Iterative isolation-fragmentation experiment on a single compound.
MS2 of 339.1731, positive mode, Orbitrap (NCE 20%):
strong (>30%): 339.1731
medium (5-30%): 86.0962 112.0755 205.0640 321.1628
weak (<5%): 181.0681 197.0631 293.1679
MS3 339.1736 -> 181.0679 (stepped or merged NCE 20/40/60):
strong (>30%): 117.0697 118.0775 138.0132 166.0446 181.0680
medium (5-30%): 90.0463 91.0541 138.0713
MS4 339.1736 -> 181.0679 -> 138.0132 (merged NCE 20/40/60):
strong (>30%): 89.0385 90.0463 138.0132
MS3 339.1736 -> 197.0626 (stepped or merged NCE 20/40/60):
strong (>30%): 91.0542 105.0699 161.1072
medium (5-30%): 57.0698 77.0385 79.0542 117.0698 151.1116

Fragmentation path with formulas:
C17H27N2O3S+ -(C7H14N2O2)-> C10H13OS+ -(C3H7)-> C7H6OS+
C17H27N2O3S+ -(C7H14N2O)-> C10H13O2S+
{"adduct": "[M+H]+", "formula": "C17H26N2O3S", "smiles": "CC(C)(C)c1ccc(S(=O)(=O)NCC(=O)N2CCCCC2)cc1"}
